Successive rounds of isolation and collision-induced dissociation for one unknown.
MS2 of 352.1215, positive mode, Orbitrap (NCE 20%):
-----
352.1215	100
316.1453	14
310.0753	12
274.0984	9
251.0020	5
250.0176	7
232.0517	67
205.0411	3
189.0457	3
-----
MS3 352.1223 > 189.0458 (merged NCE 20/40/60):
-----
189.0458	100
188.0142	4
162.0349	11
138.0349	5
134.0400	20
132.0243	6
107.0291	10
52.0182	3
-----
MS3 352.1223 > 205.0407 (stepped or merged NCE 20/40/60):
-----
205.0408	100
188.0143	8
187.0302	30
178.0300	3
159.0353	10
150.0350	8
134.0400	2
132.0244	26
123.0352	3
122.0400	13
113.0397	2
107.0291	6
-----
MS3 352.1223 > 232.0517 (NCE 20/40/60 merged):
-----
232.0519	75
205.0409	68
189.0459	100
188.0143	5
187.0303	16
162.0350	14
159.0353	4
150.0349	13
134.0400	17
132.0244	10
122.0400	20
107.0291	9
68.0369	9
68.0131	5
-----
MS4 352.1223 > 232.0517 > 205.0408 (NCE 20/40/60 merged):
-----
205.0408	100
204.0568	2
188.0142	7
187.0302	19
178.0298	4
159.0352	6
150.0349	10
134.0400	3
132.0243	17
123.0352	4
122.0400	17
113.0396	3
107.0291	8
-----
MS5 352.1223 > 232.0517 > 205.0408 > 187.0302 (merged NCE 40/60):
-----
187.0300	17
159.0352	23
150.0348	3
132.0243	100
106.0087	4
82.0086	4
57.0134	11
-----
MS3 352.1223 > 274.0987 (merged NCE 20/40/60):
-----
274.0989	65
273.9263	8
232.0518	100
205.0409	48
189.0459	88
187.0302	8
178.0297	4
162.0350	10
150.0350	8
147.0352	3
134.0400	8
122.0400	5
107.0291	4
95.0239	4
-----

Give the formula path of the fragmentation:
C17H20ClFN3O2+ -(C7H14ClNO)-> C10H6FN2O+
C17H20ClFN3O2+ -(C6H13Cl)-> C11H7FN3O2+ -(CHN)-> C10H6FN2O2+ -(H2O)-> C10H4FN2O+
C17H20ClFN3O2+ -(C3H7Cl)-> C14H13FN3O2+
Adduct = [M+H]+
Formula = C17H19ClFN3O2
Smiles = CC(C)N(C(=O)c1cc(F)ccc1Oc1cncnc1Cl)C(C)C
Name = 2-((4-Chloropyrimidin-5-yl)oxy)-5-fluoro-N,N-diisopropylbenzamide
